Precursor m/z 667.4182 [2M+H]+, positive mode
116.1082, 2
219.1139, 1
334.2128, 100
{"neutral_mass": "333.2052", "formula": "C18H27N3O3", "fragments": "334.2128 C18H28N3O3+", "rdbe": "7", "smiles": "CC(C)NC(=O)c1cccc(CNC(=O)N2CC(C)OC(C)C2)c1", "instrument": "Bruker timsTOF Pro 2", "collision_energy": "20 eV", "ccs": "256.0"}
